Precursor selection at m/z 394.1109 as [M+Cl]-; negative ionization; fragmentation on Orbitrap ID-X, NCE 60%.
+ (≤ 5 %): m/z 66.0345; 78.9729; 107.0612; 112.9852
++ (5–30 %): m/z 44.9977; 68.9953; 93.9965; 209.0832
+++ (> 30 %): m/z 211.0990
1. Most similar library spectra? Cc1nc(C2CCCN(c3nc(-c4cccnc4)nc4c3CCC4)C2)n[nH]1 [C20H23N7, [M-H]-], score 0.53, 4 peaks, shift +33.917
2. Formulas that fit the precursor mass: C17H21N5O2S (-0.3 ppm), C17H18F5N3 (-1.6 ppm), C12H24F3N5S2 (-2.9 ppm), C14H27F2NO3S2 (+4.1 ppm); 32 CHNOPSFCl formulas within 5 ppm
3. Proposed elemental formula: C17H21N5O2S
4. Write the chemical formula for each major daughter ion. 211.0990 C12H11N4-; 209.0832 C12H9N4-; 93.9965 CH4NO2S-
5. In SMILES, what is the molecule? CS(=O)(=O)NC1CC(Nc2nc(-c3cccnc3)nc3c2CCC3)C1
